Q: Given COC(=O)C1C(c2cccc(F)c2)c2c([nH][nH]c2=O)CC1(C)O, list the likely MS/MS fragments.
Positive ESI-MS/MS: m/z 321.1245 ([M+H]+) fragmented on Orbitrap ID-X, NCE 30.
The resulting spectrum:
mz	243.0925	303.1140	271.0876	200.0869	321.1240	215.0978	242.0735
INTENSITY	100.0	21.0	19.9	4.8	4.0	3.1	2.2
annotation	C14H12FN2O+	C16H16FN2O3+	C15H12FN2O2+	-	C16H18FN2O4+	C13H12FN2+	-
